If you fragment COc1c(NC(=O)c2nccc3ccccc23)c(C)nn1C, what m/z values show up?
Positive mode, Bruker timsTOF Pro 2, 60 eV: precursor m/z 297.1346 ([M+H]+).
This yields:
• 128.050 → 100 = C9H6N+,
• 153.054 → 33 = C6H7N3O2+,
• 130.065 → 25 = C9H8N+,
• 101.039 → 22,
• 103.055 → 15,
• 77.039 → 13 = C6H5+,
• 97.064 → 11,
• 168.076 → 9 = C7H10N3O2+,
• 125.035 → 6,
• 82.029 → 6,
• 152.046 → 6 = C6H6N3O2+,
• 69.045 → 5,
• 136.051 → 4 = C6H6N3O+,
• 75.023 → 4,
• 95.025 → 4,
• 111.056 → 3 = C5H7N2O+,
• 109.040 → 3 = C5H5N2O+
CCS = 172.2
